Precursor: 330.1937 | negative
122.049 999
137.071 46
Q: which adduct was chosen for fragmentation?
[M-H]-
Neutral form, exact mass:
331.2008
Elemental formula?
C17H25N5O2
Precursor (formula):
C17H24N5O2-
Proposed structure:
c1(CC)nn(C)c(CC)c1CNC(=O)Nc1ccc(OC)nc1C
MS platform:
Bruker timsTOF Pro 2
Collision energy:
40 eV
CCS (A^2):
189.5
